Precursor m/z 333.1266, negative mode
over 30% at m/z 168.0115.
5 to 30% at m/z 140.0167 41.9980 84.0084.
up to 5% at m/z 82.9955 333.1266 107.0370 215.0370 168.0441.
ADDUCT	[M-H]-
FORMULA	C17H22N2O3S
PRECURSOR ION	C17H21N2O3S-
RDBE	8
GROUPS	alcohol, urea, benzene ring, thiophene
SMILES	CCCCOc1ccc(NC(=O)NCC(O)c2cccs2)cc1
INSTRUMENT	Orbitrap ID-X
COLLISION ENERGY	20% (normalized)
